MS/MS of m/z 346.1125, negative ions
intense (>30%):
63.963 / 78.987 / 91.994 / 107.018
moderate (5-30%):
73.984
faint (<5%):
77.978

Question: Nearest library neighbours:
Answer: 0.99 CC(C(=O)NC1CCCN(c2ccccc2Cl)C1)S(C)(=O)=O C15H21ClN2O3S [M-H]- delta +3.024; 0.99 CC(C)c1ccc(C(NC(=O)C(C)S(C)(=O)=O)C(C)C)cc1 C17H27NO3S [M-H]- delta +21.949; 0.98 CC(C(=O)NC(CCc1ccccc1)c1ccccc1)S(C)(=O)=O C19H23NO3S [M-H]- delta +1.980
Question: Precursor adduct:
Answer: [M-H]-
Question: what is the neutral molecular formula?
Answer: C18H21NO4S
Question: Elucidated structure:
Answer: CC(NC(=O)C(C)S(C)(=O)=O)c1ccc(Oc2ccccc2)cc1
Question: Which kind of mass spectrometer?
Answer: Bruker timsTOF Pro 2
Question: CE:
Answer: 60 eV
Question: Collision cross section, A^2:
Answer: 188.8
